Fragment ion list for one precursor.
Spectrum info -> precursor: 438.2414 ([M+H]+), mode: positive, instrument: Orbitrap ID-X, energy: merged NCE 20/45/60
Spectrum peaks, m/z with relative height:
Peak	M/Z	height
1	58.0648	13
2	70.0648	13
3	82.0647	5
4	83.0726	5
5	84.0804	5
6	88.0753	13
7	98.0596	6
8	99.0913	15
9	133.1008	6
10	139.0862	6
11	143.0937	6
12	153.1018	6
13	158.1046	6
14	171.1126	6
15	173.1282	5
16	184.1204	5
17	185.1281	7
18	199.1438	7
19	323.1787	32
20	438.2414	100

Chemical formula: C22H35N3O4S
What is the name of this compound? 1-(2-METHOXYETHYL)-3-[4-(2,3,5,6-TETRAMETHYLBENZENESULFONYL)-1,4-DIAZEPAN-1-YL]PYRROLIDIN-2-ONE
SMILES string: COCCN1CCC(N2CCCN(S(=O)(=O)c3c(C)c(C)cc(C)c3C)CC2)C1=O
